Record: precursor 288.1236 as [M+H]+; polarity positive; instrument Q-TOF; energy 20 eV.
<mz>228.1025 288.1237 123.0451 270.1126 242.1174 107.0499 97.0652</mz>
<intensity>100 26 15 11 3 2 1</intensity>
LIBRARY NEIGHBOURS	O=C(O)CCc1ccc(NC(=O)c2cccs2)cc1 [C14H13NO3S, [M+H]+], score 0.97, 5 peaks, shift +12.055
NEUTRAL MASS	287.1158
CANDIDATE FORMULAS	C16H17NO4 (+2.0 ppm), C10H18N5O3P (+5.6 ppm), C10H19F2NO6 (-6.0 ppm), C9H22FN3O2S2 (+9.0 ppm); 30 CHNOPSFCl formulas within 10 ppm
FORMULA	C16H17NO4
PRECURSOR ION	C16H18NO4+
NEUTRAL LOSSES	H2O (water) to 270.1126; C2H4O2 (acetic acid) to 228.1025
RDBE	9
SMILES	CCc1ccc(C(=O)Nc2ccc(CCC(=O)O)cc2)o1
